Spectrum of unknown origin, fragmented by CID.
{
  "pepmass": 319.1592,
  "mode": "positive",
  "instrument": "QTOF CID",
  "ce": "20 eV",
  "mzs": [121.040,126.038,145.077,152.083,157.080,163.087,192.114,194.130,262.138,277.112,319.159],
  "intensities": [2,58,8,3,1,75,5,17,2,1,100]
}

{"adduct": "[M+H]+", "formula": "C16H22N4OS", "smiles": "C(C)(C)Nc1ncccc1C(=O)N(C)Cc1cnc(CC)s1"}
